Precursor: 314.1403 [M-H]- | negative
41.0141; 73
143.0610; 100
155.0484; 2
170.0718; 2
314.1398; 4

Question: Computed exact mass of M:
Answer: 315.1484
Question: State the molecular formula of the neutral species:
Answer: C19H17N5
Question: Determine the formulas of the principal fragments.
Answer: 143.0610 C9H7N2-; 41.0141 CHN2-
Question: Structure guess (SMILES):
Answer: CC(N=C(NC#N)Nc1cccc2ncccc12)c1ccccc1
Question: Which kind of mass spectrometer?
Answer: Orbitrap ID-X
Question: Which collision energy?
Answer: NCE 30
